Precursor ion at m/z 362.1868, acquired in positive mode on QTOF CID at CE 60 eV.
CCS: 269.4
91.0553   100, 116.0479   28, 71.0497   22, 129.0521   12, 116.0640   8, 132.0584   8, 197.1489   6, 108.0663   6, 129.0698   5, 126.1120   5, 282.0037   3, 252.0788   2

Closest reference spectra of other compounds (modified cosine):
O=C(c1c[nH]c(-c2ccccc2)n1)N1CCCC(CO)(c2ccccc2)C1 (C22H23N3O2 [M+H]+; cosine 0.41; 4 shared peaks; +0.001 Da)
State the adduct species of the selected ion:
[M+H]+
Which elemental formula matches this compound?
C22H23N3O2
Q: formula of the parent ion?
C22H24N3O2+
Which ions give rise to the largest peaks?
116.0479 C8H6N+; 91.0553 C7H7+; 71.0497 C4H7O+
What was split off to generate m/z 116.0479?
C14H18N2O2
Tentative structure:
C=CCN(Cc1cccc(C#N)c1)C(=O)NC1CC(C)Oc2ccccc21
Compound:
1-[(3-cyanophenyl)methyl]-3-[(2R,4R)-2-methyl-3,4-dihydro-2H-1-benzopyran-4-yl]-1-(prop-2-en-1-yl)urea
